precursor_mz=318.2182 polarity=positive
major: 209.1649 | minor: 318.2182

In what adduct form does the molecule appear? [M+H]+. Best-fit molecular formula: C18H27N3O2. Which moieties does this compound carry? lactam; tertiary amine; pyridine; piperidine. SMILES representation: Cc1cccnc1OCC1CCN(C2CCCCNC2=O)CC1. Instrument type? Orbitrap ID-X. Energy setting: 20% (normalized).
